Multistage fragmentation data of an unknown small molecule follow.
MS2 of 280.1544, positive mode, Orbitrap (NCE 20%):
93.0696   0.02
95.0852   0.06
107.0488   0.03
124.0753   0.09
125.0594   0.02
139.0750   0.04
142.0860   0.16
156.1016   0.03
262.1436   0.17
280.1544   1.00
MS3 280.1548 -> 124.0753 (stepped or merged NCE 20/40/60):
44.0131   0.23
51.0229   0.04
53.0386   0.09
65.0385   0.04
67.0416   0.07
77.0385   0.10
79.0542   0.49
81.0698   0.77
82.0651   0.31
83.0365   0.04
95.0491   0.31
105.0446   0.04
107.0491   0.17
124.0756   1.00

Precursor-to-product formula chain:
C15H22NO4+ -(C8H12O3)-> C7H10NO+
{"adduct": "[M+H]+", "formula": "C15H21NO4", "smiles": "O=C(NC1CC=CCC1C(=O)O)C1CCC2CC1CO2"}
